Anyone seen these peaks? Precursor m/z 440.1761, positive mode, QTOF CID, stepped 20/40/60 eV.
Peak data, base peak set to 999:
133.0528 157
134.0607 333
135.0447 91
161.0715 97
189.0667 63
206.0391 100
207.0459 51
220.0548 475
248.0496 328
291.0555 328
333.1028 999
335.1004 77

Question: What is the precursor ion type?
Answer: [M+H]+
Question: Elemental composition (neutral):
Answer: C22H25N5O3S
Question: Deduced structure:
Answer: COc1ccc(-c2nnc(SCC(=O)NC(=O)NCc3ccccc3)n2C(C)C)cc1
Question: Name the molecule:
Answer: 1-benzyl-3-(2-{[5-(4-methoxyphenyl)-4-(propan-2-yl)-4H-1,2,4-triazol-3-yl]sulfanyl}acetyl)urea
